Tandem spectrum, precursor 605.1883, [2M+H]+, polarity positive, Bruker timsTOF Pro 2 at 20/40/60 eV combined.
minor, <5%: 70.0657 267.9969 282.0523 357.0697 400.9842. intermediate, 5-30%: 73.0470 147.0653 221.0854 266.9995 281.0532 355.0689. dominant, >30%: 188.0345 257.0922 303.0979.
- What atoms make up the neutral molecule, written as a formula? C15H14N2O5
- Major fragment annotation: 303.0979 C15H15N2O5+; 257.0922 C14H13N2O3+; 188.0345 C10H6NO3+; 70.0657 C4H8N+
- Are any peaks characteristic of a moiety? 70.0657 = pyrrolinium (proline/pyrrolidine immonium)
- Structure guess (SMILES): CN1C(=O)c2ccc(C(=O)N3CCCC3C(=O)O)cc2C1=O
